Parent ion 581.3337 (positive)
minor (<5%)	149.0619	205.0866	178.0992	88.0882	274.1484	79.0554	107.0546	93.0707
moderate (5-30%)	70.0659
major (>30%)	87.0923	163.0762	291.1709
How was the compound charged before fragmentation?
[2M+H]+
MONOISOTOPIC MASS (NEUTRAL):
290.1630
Molecular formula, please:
C16H22N2O3
What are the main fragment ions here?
291.1709 C16H23N2O3+; 163.0762 C10H11O2+; 87.0923 C4H11N2+
Output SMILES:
NC1CCN(C(=O)CCc2ccc3c(c2)OCCCO3)C1
MS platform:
Bruker timsTOF Pro 2
Collision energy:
60 eV
Collision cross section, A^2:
227.5
